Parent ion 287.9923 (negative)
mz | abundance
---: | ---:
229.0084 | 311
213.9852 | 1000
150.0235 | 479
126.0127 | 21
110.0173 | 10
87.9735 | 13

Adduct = [M-H]-
Candidate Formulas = C9H8FN3O3S2 (+1.6 ppm), C6H9F2N3O4S2 (-2.3 ppm), C7H10F2NO5PS (+3.6 ppm), C8H13ClFNO3S2 (-4.7 ppm); 50 CHNOPSFCl formulas within 10 ppm
Formula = C9H8FN3O3S2
Rdbe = 7
Smiles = COc1ccc(S(=O)(=O)Nc2nncs2)c(F)c1
Name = 2-fluoro-4-methoxy-N-(1,3,4-thiadiazol-2-yl)benzene-1-sulfonamide
Instrument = Bruker timsTOF Pro 2
Collision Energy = 40 eV
Ccs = 157.8
